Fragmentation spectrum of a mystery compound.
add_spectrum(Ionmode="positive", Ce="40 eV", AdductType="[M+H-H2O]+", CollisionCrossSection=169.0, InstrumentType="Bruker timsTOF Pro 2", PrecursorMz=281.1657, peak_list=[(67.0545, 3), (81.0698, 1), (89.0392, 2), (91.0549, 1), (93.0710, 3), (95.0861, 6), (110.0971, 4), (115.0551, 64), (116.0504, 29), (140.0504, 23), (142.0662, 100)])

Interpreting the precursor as [M+H-H2O]+ gives M = 281.1657 + 17.0033, i.e. 298.1690 Da.
Within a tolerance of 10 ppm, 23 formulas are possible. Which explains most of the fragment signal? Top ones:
C9H24FN6O2P +2.5 ppm, 59%
C18H22N2O2 +2.9 ppm, 99%
C8H23FN8OS -3.2 ppm, 76%
C8H20F2N8O2 +4.2 ppm, 86%
C11H19FN8O +8.1 ppm, 90%
Fragments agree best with C18H22N2O2, which has 9 rings plus double bonds and a +2.9 ppm error.
Can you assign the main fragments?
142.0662 C10H8N+, loss of C8H13NO
140.0504 C10H6N+, loss of C8H15NO
116.0504 C8H6N+, loss of C10H15NO
115.0551 C9H7+, loss of C9H14N2O
110.0971 C7H12N+, loss of C11H9NO
95.0861 C7H11+, loss of C11H10N2O
67.0545 C5H7+, loss of C13H14N2O
Confirmed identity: 4-[1-(4-hydroxy-4-methylazepane-1-carbonyl)cyclopropyl]benzonitrile, C18H22N2O2, CC1(O)CCCN(C(=O)C2(c3ccc(C#N)cc3)CC2)CC1
